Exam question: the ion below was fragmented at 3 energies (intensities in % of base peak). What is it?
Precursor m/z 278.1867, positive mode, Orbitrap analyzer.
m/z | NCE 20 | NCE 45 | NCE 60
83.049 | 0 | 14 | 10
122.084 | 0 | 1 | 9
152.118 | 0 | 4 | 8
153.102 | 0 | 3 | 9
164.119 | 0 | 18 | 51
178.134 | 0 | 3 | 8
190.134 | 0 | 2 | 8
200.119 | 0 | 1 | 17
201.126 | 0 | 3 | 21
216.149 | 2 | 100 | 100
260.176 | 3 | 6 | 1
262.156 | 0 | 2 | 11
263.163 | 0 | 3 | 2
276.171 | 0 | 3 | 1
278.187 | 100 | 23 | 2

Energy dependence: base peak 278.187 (C15H24N3O2+) at low CE -> 216.149 (C13H18N3+) at high CE.
ADDUCT: [M+H]+
FRAGMENTS: 262.156 C14H20N3O2+; 216.149 C13H18N3+; 200.119 C12H14N3+; 164.119 C9H14N3+; 83.049 C5H7O+
FORMULA: C15H23N3O2
SMILES: Cc1cc(C(C)C)nc(N2CCC(CC(=O)O)CC2)n1
